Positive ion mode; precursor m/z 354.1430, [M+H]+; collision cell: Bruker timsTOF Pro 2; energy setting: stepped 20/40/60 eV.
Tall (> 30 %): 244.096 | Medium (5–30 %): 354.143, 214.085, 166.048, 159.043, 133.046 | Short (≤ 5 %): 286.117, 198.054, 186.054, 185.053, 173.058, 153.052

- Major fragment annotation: 286.117 C13H15F3N3O+, 244.096 C12H13F3NO+, 214.085 C11H11F3N+, 173.058 C9H8F3+, 159.043 C8H6F3+
- The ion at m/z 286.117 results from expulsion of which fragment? C4H4O
- Anyone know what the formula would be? C17H18F3N3O2
- IHD? 9
- Suggested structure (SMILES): FC(F)(F)c1cccc(C2CN(Cc3noc(C4CC4)n3)CCO2)c1
